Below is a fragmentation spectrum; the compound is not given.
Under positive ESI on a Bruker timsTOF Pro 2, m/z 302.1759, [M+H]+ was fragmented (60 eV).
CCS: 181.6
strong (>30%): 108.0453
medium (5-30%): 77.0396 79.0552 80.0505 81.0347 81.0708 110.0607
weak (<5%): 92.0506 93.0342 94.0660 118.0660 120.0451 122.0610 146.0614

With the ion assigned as [M+H]+, the free molecule has mass 302.1759 - 1.0073 = 301.1686.
Got 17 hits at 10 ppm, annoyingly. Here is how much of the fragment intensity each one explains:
C11H23N7OS +0.5 ppm, 98%
C18H23NO3 +2.8 ppm, 100%
C12H24N5O2P +6.2 ppm, 98%
C11H20FN7O2 +7.9 ppm, 98%
C13H21F2N5O -9.3 ppm, 98%
The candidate C18H23NO3 wins on explained fragment intensity; error +2.8 ppm, RDBE 8.
Annotated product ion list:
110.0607 C6H8NO+, loss of C12H16O2
108.0453 C6H6NO+, loss of C12H18O2
81.0708 C6H9+, loss of C12H15NO3
81.0347 C5H5O+, loss of C13H19NO2
80.0505 C5H6N+, loss of C13H18O3
79.0552 C6H7+, loss of C12H17NO3
77.0396 C6H5+, loss of C12H19NO3; phenyl
Interpreted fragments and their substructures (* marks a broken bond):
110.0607 *NC(=O)C1CC=CC1
108.0453 *NC(=O)C1CC=CC1
81.0708 *C1CCCCC1*
77.0396 *c1ccc(*)cc1
This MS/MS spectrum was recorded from O(c1ccc(NC(=O)C2CC=CC2)cc1)C1CCCCC1O, which has the formula C18H23NO3.
